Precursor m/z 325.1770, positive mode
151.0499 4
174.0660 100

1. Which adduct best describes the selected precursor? [M+H]+
2. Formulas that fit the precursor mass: C13H25FN2O6 (+0.2 ppm), C17H20N6O (-0.4 ppm), C17H28N2S2 (+1.0 ppm), C14H29O6P (-1.4 ppm); 19 CHNOPSFCl formulas within 5 ppm
3. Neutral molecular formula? C17H20N6O
4. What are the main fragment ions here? 174.0660 C9H8N3O+
5. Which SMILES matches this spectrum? Cc1cc(NC(=O)N2CCCC(c3cn[nH]c3)C2)cn2ccnc12
6. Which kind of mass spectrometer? Orbitrap ID-X
7. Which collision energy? 60% (normalized)
